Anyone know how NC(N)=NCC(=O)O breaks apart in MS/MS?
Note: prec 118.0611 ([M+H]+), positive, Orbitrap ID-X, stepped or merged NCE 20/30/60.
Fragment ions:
43.0289|100%, 72.0552|98%, 76.0389|98%, 118.0607|77%, 101.0341|57%, 73.0392|36%, 55.0288|32%, 44.0368|4%, 100.0501|2%
